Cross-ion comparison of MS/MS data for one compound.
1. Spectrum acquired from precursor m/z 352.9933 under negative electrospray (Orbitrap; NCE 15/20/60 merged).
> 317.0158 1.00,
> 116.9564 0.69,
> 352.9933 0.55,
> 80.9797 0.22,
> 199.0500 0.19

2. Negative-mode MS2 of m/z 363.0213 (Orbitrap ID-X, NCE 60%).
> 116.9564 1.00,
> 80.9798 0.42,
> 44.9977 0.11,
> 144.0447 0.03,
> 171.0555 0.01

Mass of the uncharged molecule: 318.0239 from 352.9933 as [M+Cl]-; 318.0231 from 363.0213 as [M+HCOO]-.
Formula	C15H11ClN2O2S
Fragments	from the [M+Cl]- precursor, 317.0158 C15H10ClN2O2S-
Smiles	O=C(NCc1cncc(-c2ccoc2)c1)c1ccc(Cl)s1
